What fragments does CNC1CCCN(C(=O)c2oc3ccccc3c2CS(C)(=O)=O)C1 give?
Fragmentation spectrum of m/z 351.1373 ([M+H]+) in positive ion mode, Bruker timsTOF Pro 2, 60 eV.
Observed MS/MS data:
MAJOR:
103.055 [C8H7+], 147.045 [C9H7O2+], 159.045 [C10H7O2+], 175.040
MODERATE:
91.055 [C7H7+], 102.047 [C8H6+], 119.049 [C8H7O+], 131.050 [C9H7O+]
Ion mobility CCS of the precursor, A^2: 176.1
